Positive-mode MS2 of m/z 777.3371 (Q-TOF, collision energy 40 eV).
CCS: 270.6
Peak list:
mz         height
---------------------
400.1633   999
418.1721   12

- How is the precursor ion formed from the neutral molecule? [2M+Na]+
- Monoisotopic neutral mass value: 377.1739
- Give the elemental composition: C22H23N3O3
